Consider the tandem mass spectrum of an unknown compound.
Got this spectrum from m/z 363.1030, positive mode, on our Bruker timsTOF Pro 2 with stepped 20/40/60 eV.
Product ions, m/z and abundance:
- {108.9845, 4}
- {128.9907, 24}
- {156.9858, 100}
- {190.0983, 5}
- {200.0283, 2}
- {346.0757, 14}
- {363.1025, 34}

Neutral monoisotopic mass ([M+H]+): 363.1030 - 1.0073 = 362.0957 Da
Candidates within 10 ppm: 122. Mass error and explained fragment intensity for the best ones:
C14H17ClF2N4O3 0.0 ppm, 100%
C13H17F2N4O4P +0.5 ppm, 100%
C17H16ClFN4O2 +3.2 ppm, 100%
Same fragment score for C17H16ClFN4O2 and C14H17ClF2N4O3; reported formula C17H16ClFN4O2 (error +3.2 ppm, RDBE 11).
So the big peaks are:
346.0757 C17H14ClFN3O2+, loss of ammonia (H3N)
156.9858 C7H3ClFO+, loss of C10H14N4O
128.9907 C6H3ClF+, loss of C11H14N4O2
108.9845 C6H2Cl+, loss of C11H15FN4O2
Fragment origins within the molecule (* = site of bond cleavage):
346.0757 *C(=O)c1ccc(N2CCN(C(=O)c3ccc(F)cc3Cl)CC2)nc1
156.9858 *C(=O)c1ccc(F)cc1Cl
128.9907 *c1ccc(F)cc1Cl
108.9845 *c1ccc(*)c(Cl)c1
We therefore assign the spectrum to NC(=O)c1ccc(N2CCN(C(=O)c3ccc(F)cc3Cl)CC2)nc1, a compound of formula C17H16ClFN4O2.
